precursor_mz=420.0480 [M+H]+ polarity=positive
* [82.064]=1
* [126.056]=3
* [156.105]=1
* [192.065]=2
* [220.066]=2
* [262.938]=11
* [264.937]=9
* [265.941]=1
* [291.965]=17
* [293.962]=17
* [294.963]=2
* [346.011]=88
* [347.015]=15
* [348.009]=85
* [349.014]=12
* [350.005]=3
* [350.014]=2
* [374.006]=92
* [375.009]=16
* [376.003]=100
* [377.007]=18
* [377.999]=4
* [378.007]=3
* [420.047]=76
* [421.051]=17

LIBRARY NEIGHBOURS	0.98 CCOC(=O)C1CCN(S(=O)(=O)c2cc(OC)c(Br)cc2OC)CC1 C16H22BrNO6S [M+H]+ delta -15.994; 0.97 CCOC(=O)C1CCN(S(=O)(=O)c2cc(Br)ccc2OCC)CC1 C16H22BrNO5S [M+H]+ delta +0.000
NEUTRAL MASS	419.0402
FORMULA	C16H22BrNO5S
PRECURSOR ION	C16H23BrNO5S+
FRAGMENTS	374.006 C14H17BrNO4S+; 346.011 C13H17BrNO3S+; 291.965 C9H11BrNO3S+; 262.938 C8H8BrO3S+; 126.056 C6H8NO2+
NEUTRAL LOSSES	C2H6O (ethanol) to 374.006
SMILES	CCOC(=O)C1CCN(S(=O)(=O)c2cc(Br)c(C)cc2OC)CC1
INSTRUMENT	Bruker timsTOF Pro 2
COLLISION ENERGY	20 eV
CCS	184.3
